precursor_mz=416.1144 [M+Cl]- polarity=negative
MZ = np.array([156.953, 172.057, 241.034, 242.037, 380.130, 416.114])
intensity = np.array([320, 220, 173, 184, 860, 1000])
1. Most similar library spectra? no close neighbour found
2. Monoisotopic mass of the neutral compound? 381.1464
3. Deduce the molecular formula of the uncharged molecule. C19H19F4N3O
4. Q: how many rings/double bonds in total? 10
5. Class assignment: Pyridines and derivatives / Phenylpyridines
6. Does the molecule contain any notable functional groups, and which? amide, tertiary amine, benzene ring, pyridine, piperidine, trifluoromethyl, aryl fluoride
7. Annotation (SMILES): O=C(NC1CCN(CC(F)(F)F)CC1)c1ccc(-c2cccc(F)c2)nc1
8. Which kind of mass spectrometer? Orbitrap ID-X, MSn scans merged into one pseudo-MS2
9. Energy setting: merged NCE 15/20/40/60
